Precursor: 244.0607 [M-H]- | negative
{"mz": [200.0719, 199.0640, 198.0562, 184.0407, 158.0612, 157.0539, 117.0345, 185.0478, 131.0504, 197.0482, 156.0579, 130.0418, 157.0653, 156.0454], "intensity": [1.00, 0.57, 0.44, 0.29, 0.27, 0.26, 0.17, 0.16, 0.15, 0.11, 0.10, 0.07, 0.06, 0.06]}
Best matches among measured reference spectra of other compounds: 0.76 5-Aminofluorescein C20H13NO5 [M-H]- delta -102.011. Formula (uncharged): C13H11NO4. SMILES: Cc1[nH]c(=O)c(C(=O)O)cc1-c1ccc(O)cc1. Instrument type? Bruker timsTOF Pro 2. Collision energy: 40 eV. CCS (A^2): 156.3.
